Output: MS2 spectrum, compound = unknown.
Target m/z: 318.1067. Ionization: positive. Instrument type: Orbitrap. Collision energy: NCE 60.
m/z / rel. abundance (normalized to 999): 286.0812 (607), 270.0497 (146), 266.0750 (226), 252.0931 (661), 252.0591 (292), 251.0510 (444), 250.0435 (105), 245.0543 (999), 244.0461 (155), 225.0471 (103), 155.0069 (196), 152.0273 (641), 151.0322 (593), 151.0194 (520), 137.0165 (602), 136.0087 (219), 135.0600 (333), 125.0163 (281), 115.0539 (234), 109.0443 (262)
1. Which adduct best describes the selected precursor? [M+H]+
2. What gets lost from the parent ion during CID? CH4O (methanol) to 286.0812
3. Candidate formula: C16H16FN3OS
4. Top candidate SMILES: COC(C)(CNc1nc2cnccc2s1)c1ccccc1F
